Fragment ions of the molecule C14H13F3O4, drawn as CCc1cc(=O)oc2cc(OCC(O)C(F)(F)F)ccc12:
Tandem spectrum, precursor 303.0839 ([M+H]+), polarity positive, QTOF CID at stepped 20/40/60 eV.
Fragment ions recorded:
1) 91.0543 | 8
2) 107.0496 | 13
3) 117.0702 | 7 "C9H9+"
4) 123.0447 | 5
5) 147.0443 | 6 "C9H7O2+"
6) 148.0519 | 5 "C9H8O2+"
7) 161.0601 | 5 "C10H9O2+"
8) 162.0679 | 9 "C10H10O2+"
9) 176.0471 | 5 "C10H8O3+"
10) 190.0631 | 6
11) 191.0708 | 17 "C11H11O3+"
12) 303.0841 | 100 "C14H14F3O4+"
